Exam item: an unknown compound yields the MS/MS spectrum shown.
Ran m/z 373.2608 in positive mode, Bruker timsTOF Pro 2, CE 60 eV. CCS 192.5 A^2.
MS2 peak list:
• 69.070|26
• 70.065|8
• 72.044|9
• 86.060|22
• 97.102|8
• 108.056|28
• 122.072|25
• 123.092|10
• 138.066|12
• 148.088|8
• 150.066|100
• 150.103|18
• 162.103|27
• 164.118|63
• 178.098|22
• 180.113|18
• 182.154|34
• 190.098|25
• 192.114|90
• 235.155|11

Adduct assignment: [M+H]+
exact_mass_neutral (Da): 372.2525
The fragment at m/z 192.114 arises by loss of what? C11H19NO
Which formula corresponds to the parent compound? C21H32N4O2
Total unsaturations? 8
Substructure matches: amide, aniline nitrogen, morpholine, pyrrolidine, pyrimidine
Proposed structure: O=C(CC1CCCCCC1)N1CCOC(c2ccnc(N3CCCC3)n2)C1
